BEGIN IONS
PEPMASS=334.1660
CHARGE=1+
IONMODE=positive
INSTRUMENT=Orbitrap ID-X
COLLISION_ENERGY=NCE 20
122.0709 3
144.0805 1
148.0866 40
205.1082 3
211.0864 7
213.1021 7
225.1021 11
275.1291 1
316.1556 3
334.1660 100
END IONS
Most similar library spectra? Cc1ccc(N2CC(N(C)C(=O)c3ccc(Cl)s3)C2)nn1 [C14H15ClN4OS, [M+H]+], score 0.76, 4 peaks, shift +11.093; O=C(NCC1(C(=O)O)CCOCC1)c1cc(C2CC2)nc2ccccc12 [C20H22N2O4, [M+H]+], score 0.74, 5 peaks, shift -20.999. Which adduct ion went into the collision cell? [M+H]+. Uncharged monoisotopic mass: 333.1590. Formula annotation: C19H19N5O. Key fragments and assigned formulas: 225.1021 C14H13N2O+; 213.1021 C13H13N2O+; 211.0864 C13H11N2O+; 148.0866 C8H10N3+; 122.0709 C6H8N3+. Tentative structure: Cc1ccc(N2CC(N(C)C(=O)c3nccc4ccccc34)C2)nn1.
